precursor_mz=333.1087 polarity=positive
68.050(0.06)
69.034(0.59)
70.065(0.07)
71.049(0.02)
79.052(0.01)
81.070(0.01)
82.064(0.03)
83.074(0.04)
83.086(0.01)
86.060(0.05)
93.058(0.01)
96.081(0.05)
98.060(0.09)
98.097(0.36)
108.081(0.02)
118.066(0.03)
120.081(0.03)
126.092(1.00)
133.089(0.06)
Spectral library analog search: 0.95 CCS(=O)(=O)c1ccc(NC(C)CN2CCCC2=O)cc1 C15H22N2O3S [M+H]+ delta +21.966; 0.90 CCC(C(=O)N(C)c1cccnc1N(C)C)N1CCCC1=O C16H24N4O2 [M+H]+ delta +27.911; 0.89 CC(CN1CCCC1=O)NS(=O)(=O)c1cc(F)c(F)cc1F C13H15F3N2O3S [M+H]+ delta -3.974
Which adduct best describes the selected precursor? [M+H]+
Neutral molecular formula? C14H18F2N2O3S
Major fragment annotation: 126.092 C7H12NO+; 98.097 C6H12N+; 98.060 C5H8NO+; 70.065 C4H8N+; 69.034 C4H5O+
Any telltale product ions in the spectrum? 70.065 = pyrrolinium (proline/pyrrolidine immonium)
What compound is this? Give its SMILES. CC(CN1CCCC1=O)Nc1ccc(S(=O)(=O)C(F)F)cc1
MS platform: Bruker timsTOF Pro 2
Energy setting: 60 eV
CCS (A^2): 176.9
